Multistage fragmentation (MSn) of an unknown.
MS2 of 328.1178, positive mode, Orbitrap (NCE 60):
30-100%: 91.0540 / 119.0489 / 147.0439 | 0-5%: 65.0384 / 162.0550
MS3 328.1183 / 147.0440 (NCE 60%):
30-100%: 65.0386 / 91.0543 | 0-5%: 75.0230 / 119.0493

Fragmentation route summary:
C18H18NO5+, minus C9H11NO3 gives C9H7O2+
How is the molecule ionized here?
[M+H]+
Give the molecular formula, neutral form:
C18H17NO5
Structure, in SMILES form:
O=C(C=Cc1ccc(O)cc1)NC(Cc1ccc(O)cc1)C(=O)O
Which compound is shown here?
(2S)-3-(4-hydroxyphenyl)-2-[3-(4-hydroxyphenyl)prop-2-enamido]propanoic acid
